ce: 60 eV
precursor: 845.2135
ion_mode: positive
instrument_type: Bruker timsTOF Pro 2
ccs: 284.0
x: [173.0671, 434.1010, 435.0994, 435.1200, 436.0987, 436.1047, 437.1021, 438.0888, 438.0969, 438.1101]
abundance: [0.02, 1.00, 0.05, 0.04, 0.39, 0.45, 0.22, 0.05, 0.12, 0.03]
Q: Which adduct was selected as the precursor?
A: [2M+Na]+
Q: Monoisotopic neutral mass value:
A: 411.1116
Q: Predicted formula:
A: C19H23Cl2N3O3
Q: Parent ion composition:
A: C38H46Cl4N6NaO6+
Q: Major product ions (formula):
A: 434.1010 C19H23Cl2N3NaO3+
Q: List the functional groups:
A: amide; lactam; tertiary amine; benzene ring; morpholine; aryl chloride
Q: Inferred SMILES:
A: O=C(NC1CCN(C2CC2)C1=O)C(c1cc(Cl)cc(Cl)c1)N1CCOCC1
